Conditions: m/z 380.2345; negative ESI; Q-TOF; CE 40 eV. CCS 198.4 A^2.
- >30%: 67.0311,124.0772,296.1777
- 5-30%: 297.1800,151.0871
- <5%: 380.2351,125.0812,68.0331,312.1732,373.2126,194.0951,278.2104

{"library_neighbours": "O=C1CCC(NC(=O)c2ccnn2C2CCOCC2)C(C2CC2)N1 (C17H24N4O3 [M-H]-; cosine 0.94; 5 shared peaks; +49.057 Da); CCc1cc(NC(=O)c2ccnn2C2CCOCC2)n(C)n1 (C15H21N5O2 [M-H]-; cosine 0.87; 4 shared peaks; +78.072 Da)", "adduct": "[M-H]-", "neutral_mass": "381.2416", "formula": "C23H31N3O2", "smiles": "O=C(NCC1(Cc2ccccc2)CCCCC1)c1ccnn1C1CCOCC1"}
